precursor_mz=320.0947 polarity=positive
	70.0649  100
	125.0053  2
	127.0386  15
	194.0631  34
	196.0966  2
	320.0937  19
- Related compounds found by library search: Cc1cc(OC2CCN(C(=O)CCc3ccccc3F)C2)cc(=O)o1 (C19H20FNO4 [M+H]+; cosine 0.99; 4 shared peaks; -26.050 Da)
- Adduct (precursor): [M+H]+
- Neutral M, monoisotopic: 319.0878
- Neutral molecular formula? C16H17NO4S
- Which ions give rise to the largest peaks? 194.0631 C10H12NOS+; 127.0386 C6H7O3+; 70.0649 C4H8N+
- Any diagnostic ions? 70.0649 = pyrrolinium (proline/pyrrolidine immonium)
- Write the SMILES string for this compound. Cc1cc(OC2CCN(C(=O)Cc3cccs3)C2)cc(=O)o1
- Which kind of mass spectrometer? Orbitrap ID-X
- Collision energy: 20% (normalized)
